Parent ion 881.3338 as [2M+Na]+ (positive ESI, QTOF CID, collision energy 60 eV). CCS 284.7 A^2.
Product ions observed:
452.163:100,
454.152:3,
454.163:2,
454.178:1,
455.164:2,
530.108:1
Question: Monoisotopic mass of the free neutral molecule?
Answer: 429.1722
Question: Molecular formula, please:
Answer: C22H27N3O4S
Question: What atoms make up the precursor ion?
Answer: C44H54N6NaO8S2+
